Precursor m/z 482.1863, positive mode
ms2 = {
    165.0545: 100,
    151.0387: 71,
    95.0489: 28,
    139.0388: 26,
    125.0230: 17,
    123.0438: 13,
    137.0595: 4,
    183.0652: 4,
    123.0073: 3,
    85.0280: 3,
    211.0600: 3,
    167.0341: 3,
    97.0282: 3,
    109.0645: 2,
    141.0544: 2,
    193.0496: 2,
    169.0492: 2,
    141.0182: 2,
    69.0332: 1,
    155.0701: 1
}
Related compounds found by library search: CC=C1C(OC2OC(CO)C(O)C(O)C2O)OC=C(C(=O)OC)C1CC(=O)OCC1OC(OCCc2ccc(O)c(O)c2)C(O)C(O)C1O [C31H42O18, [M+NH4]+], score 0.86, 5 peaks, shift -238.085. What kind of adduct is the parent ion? [M+NH4]+. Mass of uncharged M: 464.1530. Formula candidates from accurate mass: C19H28O13 (-1.1 ppm), C15H29N8O3PS2 (-3.6 ppm), C15H24N6O11 (+4.7 ppm); 148 CHNOPSFCl formulas within 5 ppm. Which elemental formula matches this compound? C19H28O13. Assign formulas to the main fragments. 165.0545 C9H9O3+; 151.0387 C8H7O3+; 95.0489 C6H7O+. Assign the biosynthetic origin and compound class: Terpenoids; Monoterpenoids. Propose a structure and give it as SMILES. C1(O)C(CO)OC(OC2OC=C(C(=O)OC)C(CC(=O)O)C2C(C)OC(C)=O)C(O)C1O. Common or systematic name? Diderroside. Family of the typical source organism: Rubiaceae. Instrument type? Orbitrap ID-X. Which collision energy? NCE 60.
